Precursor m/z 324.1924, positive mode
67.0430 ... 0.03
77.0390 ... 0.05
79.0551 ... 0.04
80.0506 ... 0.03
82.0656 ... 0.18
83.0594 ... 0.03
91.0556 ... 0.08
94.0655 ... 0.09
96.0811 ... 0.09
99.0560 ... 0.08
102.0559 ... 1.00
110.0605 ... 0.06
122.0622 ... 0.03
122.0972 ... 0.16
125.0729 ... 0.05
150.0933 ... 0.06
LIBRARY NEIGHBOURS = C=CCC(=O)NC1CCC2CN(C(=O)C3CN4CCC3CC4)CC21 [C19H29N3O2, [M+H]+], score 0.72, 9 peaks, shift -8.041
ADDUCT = [M+H]+
NEUTRAL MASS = 323.1845
CANDIDATE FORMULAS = C13H26FN3O5 (-1.6 ppm), C16H25N3O4 (+1.9 ppm), C14H30NO5P (-3.2 ppm), C17H26FN3S (+6.1 ppm); 23 CHNOPSFCl formulas within 10 ppm
FORMULA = C16H25N3O4
PRECURSOR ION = C16H26N3O4+
NAME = methyl N-[2-(1-cyclopropyl-2-oxo-decahydro-1,6-naphthyridin-6-yl)-2-oxoethyl]-N-methylcarbamate
SMILES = CN(CC(=O)N1CCC2C(CCC(=O)N2C2CC2)C1)C(=O)OC
INSTRUMENT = Bruker timsTOF Pro 2
COLLISION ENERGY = 60 eV
CCS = 166.6
